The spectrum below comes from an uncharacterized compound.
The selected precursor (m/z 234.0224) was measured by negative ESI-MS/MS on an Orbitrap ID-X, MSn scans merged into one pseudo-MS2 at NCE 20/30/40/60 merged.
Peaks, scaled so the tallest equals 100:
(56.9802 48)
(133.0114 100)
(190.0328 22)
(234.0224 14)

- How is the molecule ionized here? [M-H]-
- Molecular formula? C11H9NO3S
- Structure, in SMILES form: c12ccc(C(=O)NCC(=O)O)cc1ccs2
